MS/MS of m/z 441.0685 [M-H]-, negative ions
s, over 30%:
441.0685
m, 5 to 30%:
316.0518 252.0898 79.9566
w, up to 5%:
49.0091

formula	C22H19ClN2O4S
fragments	252.0898 C15H12N2O2-
rdbe	14
smiles	Cc1ccc2c(c1)N(C)C(=O)c1cc(NS(=O)(=O)Cc3ccccc3Cl)ccc1O2
instrument	Orbitrap ID-X
collision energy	NCE 20%
